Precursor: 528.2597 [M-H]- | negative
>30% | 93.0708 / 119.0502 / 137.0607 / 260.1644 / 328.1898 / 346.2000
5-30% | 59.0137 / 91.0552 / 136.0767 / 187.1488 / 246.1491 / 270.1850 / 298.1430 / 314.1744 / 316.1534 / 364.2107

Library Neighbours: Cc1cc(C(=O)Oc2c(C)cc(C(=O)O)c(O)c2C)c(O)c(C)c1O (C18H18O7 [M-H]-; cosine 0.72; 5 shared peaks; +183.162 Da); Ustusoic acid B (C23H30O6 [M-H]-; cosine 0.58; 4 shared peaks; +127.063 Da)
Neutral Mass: 529.2676
Formula: C29H39NO8
Diagnostic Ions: 59.0137 = acetate or sugar cross-ring ion
Smiles: CC=CC=CC=CC(=O)OC1C(OC)C2=C(C(=O)N(C(CCC(=O)O)C(=O)O)C2)C2(C)CCCC(C)(C)C12
Instrument: Orbitrap ID-X
Collision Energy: NCE 45%
